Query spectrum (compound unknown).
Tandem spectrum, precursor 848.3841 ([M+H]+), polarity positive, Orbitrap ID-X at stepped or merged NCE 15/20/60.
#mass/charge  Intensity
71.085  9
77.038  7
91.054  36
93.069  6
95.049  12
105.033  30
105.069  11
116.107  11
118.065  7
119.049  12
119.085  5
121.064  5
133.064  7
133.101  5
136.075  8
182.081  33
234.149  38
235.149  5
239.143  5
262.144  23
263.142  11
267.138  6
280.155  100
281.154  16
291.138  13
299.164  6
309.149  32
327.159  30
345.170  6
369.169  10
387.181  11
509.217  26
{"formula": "C46H57NO14", "groups": "ester; amide; ketone; alcohol; benzene ring", "name": "Taxol C", "smiles": "CCCCCC(=O)NC(c1ccccc1)C(O)C(=O)OC1CC2(O)C(OC(=O)c3ccccc3)C3C4(OC(C)=O)COC4CC(O)C3(C)C(=O)C(OC(C)=O)C(=C1C)C2(C)C"}
